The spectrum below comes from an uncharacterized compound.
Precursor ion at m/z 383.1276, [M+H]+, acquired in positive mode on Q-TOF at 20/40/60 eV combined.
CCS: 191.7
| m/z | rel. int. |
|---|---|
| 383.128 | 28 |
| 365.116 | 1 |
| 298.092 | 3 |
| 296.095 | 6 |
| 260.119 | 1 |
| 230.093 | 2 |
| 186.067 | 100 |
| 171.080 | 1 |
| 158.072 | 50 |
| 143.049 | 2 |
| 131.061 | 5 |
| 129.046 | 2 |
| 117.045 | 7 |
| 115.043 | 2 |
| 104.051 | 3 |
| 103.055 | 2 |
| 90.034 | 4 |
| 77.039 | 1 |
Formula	C20H19ClN4O2
Groups	amide; benzene ring; morpholine; aryl chloride
Smiles	O=C(c1ccc(-c2ncn(C)n2)cc1)N1CCOC(c2ccccc2Cl)C1
